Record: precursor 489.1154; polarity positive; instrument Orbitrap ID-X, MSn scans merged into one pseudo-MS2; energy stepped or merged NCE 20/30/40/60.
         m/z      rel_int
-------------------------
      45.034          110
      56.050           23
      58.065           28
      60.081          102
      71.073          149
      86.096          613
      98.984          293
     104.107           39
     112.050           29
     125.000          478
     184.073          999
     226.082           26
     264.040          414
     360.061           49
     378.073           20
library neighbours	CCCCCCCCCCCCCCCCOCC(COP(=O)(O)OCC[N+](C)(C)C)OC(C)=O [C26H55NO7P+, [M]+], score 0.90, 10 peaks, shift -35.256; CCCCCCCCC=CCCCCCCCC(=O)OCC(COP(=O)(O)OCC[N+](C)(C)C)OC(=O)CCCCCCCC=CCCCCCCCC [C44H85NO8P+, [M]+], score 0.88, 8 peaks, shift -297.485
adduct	[M]+
formula	C14H27N4O11P2+
fragments	264.040 C5H16NO7P2+; 184.073 C5H15NO4P+; 125.000 C2H6O4P+; 98.984 H4O4P+; 86.096 C5H12N+
diagnostic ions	184.073 = phosphocholine head group; 104.107 = choline; 60.081 = protonated trimethylamine; 58.065 = dimethyliminium
name	CDP-choline
smiles	C[N+](C)(C)CCOP(=O)(O)OP(=O)(O)OCC1OC(n2ccc(N)nc2=O)C(O)C1O
reported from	Homo sapiens, Caenorhabditis elegans
